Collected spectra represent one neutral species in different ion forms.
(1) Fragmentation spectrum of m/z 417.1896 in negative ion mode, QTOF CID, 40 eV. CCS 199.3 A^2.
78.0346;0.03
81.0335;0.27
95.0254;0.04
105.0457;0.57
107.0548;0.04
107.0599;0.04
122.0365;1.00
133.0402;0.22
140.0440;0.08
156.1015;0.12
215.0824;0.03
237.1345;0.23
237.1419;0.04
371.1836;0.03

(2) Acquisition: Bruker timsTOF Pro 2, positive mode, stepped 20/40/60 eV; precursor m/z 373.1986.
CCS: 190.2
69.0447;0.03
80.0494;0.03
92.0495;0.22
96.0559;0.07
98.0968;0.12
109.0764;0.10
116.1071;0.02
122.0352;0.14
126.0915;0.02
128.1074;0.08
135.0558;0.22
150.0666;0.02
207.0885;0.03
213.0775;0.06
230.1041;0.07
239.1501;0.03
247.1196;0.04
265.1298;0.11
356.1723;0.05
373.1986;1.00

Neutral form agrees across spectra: 372.1914 from 417.1896 as [M+HCOO]-, 372.1913 from 373.1986 as [M+H]+.
Best-fit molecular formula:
C18H24N6O3
Assign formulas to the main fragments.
from the [M+HCOO]- precursor, 237.1345 C11H17N4O2-; 133.0402 C7H5N2O-; 122.0365 C5H4N3O-; 105.0457 C6H5N2-; 81.0335 C5H5O-
Report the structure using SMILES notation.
CC1CN(C(=O)Cn2cc(NC(=O)NCc3cccnc3)cn2)CC(C)O1
